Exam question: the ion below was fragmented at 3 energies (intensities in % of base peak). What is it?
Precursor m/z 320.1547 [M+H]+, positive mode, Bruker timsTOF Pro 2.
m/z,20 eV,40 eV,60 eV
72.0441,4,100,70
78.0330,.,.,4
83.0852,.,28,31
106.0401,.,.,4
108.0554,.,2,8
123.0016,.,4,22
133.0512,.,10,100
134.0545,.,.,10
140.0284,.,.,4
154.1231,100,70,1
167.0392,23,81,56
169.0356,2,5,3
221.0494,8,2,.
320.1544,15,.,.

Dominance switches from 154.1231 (C9H16NO+) to 133.0512 (C6H5N4+) across the collision energy range.
Major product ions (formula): 167.0392 C6H7N4S+, 154.1231 C9H16NO+, 133.0512 C6H5N4+, 83.0852 C6H11+, 72.0441 C3H6NO+. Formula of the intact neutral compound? C15H21N5OS. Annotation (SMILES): Cn1ncc2c(SCCC(=O)NC3CCCCC3)ncnc21.
